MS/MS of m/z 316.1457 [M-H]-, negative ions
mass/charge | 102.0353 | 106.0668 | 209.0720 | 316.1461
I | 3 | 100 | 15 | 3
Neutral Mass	317.1528
Formula	C20H19N3O
Fragments	209.0720 C13H9N2O-, 106.0668 C7H8N-
Smiles	Cc1cnccc1CC(=O)NC(c1ccccc1)c1ccncc1
Instrument	Bruker timsTOF Pro 2
Collision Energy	20/40/60 eV combined
Ccs	178.8
